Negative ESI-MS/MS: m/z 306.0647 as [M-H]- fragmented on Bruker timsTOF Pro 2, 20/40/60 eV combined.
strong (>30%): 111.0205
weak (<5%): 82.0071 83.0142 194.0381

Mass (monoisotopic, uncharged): 307.0724
Give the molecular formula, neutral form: C14H14ClN3O3
Label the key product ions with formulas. 111.0205 C4H3N2O2-
Known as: N-(3-chloro-4-methylphenyl)-3-(3,6-dioxo-1,2,3,6-tetrahydropyridazin-1-yl)propanamide
Proposed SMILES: Cc1ccc(NC(=O)CCn2[nH]c(=O)ccc2=O)cc1Cl
